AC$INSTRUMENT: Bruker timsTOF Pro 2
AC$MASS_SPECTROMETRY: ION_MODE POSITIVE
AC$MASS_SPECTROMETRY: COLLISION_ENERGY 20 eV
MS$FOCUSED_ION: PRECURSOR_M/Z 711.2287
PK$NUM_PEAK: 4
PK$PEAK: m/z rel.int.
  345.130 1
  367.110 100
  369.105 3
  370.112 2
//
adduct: [2M+Na]+
formula: C18H20N2O3S
precursor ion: C36H40N4NaO6S2+
